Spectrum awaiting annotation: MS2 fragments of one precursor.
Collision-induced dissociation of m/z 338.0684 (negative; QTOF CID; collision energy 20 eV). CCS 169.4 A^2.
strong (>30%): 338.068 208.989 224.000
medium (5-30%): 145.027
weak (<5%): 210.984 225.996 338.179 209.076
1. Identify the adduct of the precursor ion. [M-H]-
2. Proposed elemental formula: C13H16F3NO4S
3. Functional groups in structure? carboxylic acid, sulfonamide, benzene ring, trifluoromethyl
4. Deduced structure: CC(C)CC(NS(=O)(=O)c1cccc(C(F)(F)F)c1)C(=O)O
